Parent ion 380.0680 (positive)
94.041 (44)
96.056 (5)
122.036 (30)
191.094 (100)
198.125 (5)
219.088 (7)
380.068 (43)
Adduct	[M+H]+
Neutral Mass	379.0603
Candidate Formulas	C16H15Cl2N5O2 (+1.2 ppm), C14H11ClF5N5 (-4.2 ppm), C13H18ClF4NO3S (-6.5 ppm), C8H11F5N7O3P (+6.9 ppm), C12H10ClF4N7O (+9.4 ppm); 159 CHNOPSFCl formulas within 10 ppm
Formula	C16H15Cl2N5O2
Precursor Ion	C16H16Cl2N5O2+
Fragments	191.094 C9H11N4O+; 122.036 C5H4N3O+; 94.041 C4H4N3+
Smiles	Nc1nccnc1C(=O)N1CCCC1C(=O)Nc1cc(Cl)cc(Cl)c1
Instrument	Bruker timsTOF Pro 2
Collision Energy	stepped 20/40/60 eV
Ccs	188.8
